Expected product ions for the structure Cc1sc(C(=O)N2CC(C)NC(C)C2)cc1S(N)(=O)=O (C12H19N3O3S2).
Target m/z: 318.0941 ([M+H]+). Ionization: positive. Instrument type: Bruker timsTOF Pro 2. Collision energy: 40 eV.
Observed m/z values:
94.996 (37, C5H3S+), 122.991 (9, C6H3OS+), 138.986 (3), 157.950 (6), 158.957 (11, C5H3O2S2+), 186.953 (76, C6H3O3S2+), 203.979 (100, C6H6NO3S2+), 261.037 (5, C9H13N2O3S2+)
